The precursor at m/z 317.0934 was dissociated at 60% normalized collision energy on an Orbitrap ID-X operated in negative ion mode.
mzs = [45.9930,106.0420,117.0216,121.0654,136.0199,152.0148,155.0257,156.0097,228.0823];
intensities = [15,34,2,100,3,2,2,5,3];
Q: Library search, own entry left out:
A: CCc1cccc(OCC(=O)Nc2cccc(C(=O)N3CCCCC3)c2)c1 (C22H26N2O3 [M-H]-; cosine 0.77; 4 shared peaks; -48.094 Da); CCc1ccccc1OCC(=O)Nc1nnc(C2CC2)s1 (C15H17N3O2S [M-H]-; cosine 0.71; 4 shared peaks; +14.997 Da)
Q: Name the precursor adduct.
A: [M-H]-
Q: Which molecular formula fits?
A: C16H15FN2O4
Q: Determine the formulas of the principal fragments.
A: 121.0654 C8H9O-, 106.0420 C7H6O-, 45.9930 NO2-
Q: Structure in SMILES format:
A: CCc1ccc(OCC(=O)Nc2ccc(F)c([N+](=O)[O-])c2)cc1
